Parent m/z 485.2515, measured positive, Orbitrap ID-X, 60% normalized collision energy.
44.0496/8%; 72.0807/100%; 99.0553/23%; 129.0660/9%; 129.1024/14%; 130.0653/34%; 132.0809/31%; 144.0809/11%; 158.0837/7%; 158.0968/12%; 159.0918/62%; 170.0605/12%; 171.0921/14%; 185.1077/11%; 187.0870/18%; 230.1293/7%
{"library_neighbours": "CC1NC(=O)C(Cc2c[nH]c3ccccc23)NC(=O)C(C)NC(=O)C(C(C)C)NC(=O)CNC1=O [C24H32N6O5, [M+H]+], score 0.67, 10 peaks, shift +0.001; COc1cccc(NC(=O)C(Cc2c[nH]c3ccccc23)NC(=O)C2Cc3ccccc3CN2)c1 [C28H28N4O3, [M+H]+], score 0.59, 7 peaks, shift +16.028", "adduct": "[M+H]+", "formula": "C24H32N6O5", "fragments": "159.0918 C10H11N2+, 132.0809 C9H10N+, 130.0653 C9H8N+, 72.0807 C4H10N+", "diagnostic_ions": "159.0918 = tryptophan immonium; 130.0653 = indolylmethyl (quinolinium); 72.0807 = valine immonium", "rdbe": "12", "smiles": "CC1NC(=O)CNC(=O)C(C(C)C)NC(=O)C(C)NC(=O)C(Cc2c[nH]c3ccccc23)NC1=O"}
